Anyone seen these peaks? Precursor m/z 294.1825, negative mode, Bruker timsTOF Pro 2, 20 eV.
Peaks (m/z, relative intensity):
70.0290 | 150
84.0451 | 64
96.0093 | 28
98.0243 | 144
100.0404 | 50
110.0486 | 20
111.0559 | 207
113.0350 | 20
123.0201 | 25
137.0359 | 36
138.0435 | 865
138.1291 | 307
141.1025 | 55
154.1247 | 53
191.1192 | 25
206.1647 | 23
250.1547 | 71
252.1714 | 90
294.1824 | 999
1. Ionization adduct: [M-H]-
2. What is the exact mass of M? 295.1896
3. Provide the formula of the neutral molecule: C15H25N3O3
4. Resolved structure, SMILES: CC(O)CN(C(=O)Nc1c(C)noc1C)C1CCCCC1
5. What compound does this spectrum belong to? 1-cyclohexyl-3-(3,5-dimethyl-1,2-oxazol-4-yl)-1-(2-hydroxypropyl)urea
